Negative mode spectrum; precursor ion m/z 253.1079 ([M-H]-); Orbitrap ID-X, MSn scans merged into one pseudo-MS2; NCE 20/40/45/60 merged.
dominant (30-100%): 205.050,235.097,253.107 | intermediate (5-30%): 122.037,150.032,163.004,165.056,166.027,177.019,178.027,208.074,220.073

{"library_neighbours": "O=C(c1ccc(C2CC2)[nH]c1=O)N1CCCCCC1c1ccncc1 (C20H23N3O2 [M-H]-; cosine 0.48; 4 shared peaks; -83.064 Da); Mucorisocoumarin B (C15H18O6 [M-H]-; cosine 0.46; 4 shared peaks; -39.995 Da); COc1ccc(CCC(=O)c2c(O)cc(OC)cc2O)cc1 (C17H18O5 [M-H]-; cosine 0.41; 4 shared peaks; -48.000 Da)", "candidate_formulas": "C11H20F2O2S (-0.1 ppm), C7H11FN10 (-0.2 ppm), C13H18O5 (-1.0 ppm), C9H14F4N4 (-1.1 ppm); 8 CHNOPSFCl formulas within 5 ppm", "formula": "C13H18O5", "fragments": "235.097 C13H15O4-, 205.050 C11H9O4-, 166.027 C8H6O4-", "np_class": "Polyketides / Phloroglucinols", "smiles": "CCCC(=O)c1c(OC)cc(O)c(CCO)c1O", "name": "Phomalone"}
